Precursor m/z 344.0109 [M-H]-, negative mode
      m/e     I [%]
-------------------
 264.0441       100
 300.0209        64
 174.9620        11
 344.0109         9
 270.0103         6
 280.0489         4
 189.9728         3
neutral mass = 345.0186
candidate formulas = C9H14F2N3O3PS2 (-0.1 ppm), C12H12ClN3O5S (-1.3 ppm), C9H15NO9S2 (-1.9 ppm), C7H15ClF3N3O3S2 (-4.0 ppm); 59 CHNOPSFCl formulas within 5 ppm
formula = C12H12ClN3O5S
neutral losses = CO2 (carbon dioxide) to 300.0209
smiles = COc1cc(NS(=O)(=O)c2ccc(C(=O)O)c(Cl)c2)nn1C
instrument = Orbitrap ID-X
collision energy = 15% (normalized)
